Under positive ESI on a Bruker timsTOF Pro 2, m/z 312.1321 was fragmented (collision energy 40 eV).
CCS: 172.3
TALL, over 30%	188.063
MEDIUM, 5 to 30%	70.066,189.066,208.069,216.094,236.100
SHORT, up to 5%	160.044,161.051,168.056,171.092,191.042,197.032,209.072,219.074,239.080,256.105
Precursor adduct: [M+H]+. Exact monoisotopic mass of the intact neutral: 311.1245. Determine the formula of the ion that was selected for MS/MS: C15H17F3N3O+. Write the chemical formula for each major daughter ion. 70.066 C4H8N+. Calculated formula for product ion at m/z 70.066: C4H8N+. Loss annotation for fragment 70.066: C11H9F3N2O. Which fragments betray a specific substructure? 70.066 = pyrrolinium (proline/pyrrolidine immonium). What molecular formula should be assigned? C15H16F3N3O. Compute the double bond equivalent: 8. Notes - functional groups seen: amide; aniline nitrogen; nitrile; benzene ring; pyrrolidine; trifluoromethyl. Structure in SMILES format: c1(C#N)cc(NC2CCN(C(=O)CC)C2)ccc1C(F)(F)F. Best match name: 5-[(1-propanoylpyrrolidin-3-yl)amino]-2-(trifluoromethyl)benzonitrile.
